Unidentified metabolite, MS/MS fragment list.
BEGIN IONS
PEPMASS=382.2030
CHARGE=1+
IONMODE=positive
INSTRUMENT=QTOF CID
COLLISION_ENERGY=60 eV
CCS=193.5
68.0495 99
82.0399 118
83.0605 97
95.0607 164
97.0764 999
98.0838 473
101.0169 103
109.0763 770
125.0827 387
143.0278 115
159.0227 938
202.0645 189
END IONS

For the [M+H]+ case the neutral comes to 382.2030 - 1.0073 = 381.1957 Da.
formula_candidates=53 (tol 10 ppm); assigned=C16H27N7O2S; error=+2.7 ppm; rdbe=7
The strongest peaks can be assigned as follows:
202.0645 C7H12N3O2S+, loss of C9H16N4
125.0827 C5H9N4+, loss of C11H19N3O2S
109.0763 C6H9N2+, loss of C10H19N5O2S
98.0838 C5H10N2+, loss of C11H18N5O2S
97.0764 C5H9N2+, loss of C11H19N5O2S
Fragment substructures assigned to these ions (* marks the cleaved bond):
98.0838 *CN1CCN(*)CC1
97.0764 *c1cn(C)c(C)n1
Result: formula C16H27N7O2S, SMILES Cc1nc(S(=O)(=O)N2CCN(Cc3ncnn3C(C)(C)C)CC2)cn1C
